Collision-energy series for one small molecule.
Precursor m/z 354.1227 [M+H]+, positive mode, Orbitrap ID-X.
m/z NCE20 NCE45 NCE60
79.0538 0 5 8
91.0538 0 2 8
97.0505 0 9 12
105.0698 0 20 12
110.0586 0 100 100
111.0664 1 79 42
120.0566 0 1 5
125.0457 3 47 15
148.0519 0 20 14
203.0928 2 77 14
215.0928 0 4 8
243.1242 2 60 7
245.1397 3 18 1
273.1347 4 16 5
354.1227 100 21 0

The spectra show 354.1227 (C14H20N5O4S+) as the strongest signal at low energy, with 110.0586 (C4H6N4+) taking its place at high energy.
{"formula": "C14H19N5O4S", "smiles": "COc1cc(C(C)C)c(Oc2cnc(N)nc2N)cc1S(N)(=O)=O", "name": "Gefapixant"}
